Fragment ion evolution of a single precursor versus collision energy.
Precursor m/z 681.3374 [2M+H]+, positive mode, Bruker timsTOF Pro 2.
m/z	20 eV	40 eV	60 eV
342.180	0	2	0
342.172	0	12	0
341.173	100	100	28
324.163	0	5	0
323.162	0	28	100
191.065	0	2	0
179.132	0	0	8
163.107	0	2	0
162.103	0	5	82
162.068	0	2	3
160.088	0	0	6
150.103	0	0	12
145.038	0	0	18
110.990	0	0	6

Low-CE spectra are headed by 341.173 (C17H21N6O2+); high-CE spectra are headed by 323.162 (C17H19N6O+).
- Note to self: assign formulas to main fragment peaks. 341.173 C17H21N6O2+; 323.162 C17H19N6O+; 162.103 C9H12N3+; 150.103 C8H12N3+; 145.038 C8H5N2O+
- Neutral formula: C17H20N6O2
- SMILES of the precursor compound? Cn1cnnc1C1CC(O)C(CNC(=O)c2cn3ccccc3n2)C1
